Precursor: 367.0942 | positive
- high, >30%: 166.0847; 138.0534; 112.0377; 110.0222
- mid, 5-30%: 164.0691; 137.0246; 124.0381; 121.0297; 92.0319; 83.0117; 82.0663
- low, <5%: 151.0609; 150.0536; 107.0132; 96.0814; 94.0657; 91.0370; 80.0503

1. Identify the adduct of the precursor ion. [M+H]+
2. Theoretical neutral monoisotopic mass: 366.0861
3. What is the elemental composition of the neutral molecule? C14H17F3N2O4S
4. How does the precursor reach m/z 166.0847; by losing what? C7H7NO4S
5. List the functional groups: tertiary amine; sulfonamide; benzene ring; piperidine; trifluoromethyl
6. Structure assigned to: N-[1-(2,2,2-trifluoroethyl)piperidin-4-yl]-1,3-dioxaindane-5-sulfonamide
7. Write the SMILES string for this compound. O=S(=O)(NC1CCN(CC(F)(F)F)CC1)c1ccc2c(c1)OCO2
8. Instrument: Bruker timsTOF Pro 2
9. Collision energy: 60 eV
10. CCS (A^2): 174.3
